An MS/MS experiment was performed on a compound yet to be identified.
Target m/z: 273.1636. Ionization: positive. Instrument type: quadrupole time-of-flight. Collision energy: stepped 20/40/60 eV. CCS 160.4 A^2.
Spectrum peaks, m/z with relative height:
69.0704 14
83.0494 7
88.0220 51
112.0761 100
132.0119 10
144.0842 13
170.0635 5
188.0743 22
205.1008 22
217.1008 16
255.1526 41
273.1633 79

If [M+H]+ is correct, the neutral compound is 273.1636 - 1.0073 = 272.1563 Da.
10 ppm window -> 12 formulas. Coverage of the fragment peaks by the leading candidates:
C11H18F2N6 +0.8 ppm, 28%
C13H24N2O2S +1.7 ppm, 100%
C13H21FN2O3 +9.9 ppm, 40%
Only C13H24N2O2S explains m/z 88.0220, assigning it to C3H6NS+; C13H21FN2O3 does not.
C13H24N2O2S is favoured by the fragmentation data (+1.7 ppm; RDBE 3).
Explained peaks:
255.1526 C13H23N2OS+, loss of water (H2O)
205.1008 C8H17N2O2S+, loss of C5H8
188.0743 C8H14NO2S+, loss of C5H11N
112.0761 C6H10NO+, loss of C7H15NOS
88.0220 C3H6NS+, loss of C10H19NO2
Cleavage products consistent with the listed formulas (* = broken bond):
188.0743 *C(=O)N1CCS(=O)C(C)(C)CC1
112.0761 *C(=O)N1CCC(C)C1
What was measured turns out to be O=C(N1CCS(=O)C(C)(C)CC1)N1CCC(C)C1, i.e. C13H24N2O2S.
